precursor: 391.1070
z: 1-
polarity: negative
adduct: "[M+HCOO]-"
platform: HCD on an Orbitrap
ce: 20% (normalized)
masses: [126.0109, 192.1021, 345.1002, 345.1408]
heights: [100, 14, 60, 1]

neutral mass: 346.1084
formula: C18H19ClN2O3
groups: urea, benzene ring, aryl chloride
smiles: O=C(Nc1ccc(Cl)cc1)Nc1cccc(OCC2CCCO2)c1
